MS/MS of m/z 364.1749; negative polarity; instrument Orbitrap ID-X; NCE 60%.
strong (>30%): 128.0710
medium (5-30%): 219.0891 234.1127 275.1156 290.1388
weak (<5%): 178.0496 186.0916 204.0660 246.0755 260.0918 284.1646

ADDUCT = [M-H]-
CANDIDATE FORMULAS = C10H26F3N7O2S (+0.3 ppm), C13H28FN7S2 (-2.7 ppm), C19H27NO6 (-4.5 ppm), C11H27F3N5O3P (+5.0 ppm); 20 CHNOPSFCl formulas within 5 ppm
FORMULA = C19H27NO6
FRAGMENTS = 290.1388 C16H20NO4-; 275.1156 C15H17NO4-; 234.1127 C13H16NO3-; 204.0660 C11H10NO3-; 128.0710 C6H10NO2-
SMILES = CCC(C(=O)N1CCCCC1C(=O)O)c1cc(OC)c(OC)c(OC)c1
